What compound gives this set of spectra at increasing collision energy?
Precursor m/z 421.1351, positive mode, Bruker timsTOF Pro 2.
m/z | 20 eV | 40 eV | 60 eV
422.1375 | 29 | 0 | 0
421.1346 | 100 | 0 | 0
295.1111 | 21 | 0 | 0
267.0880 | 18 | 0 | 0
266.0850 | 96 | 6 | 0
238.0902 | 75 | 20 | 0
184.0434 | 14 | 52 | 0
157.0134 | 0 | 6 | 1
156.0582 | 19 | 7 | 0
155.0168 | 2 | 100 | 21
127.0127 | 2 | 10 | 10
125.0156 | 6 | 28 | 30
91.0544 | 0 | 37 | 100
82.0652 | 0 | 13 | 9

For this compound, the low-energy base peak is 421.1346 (C21H26ClN2O3S+) and the high-energy base peak is 91.0544 (C7H7+).
1. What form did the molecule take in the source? [M+H]+
2. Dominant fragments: 295.1111 C14H19N2O3S+, 266.0850 C13H16NO3S+, 238.0902 C12H16NO2S+, 184.0434 C8H10NO2S+, 156.0582 C8H11ClN+, 155.0168 C7H7O2S+, 125.0156 C7H6Cl+, 91.0544 C7H7+
3. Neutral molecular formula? C21H25ClN2O3S
4. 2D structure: Cc1ccc(S(=O)(=O)N2CCC(C(=O)N(C)Cc3cccc(Cl)c3)CC2)cc1
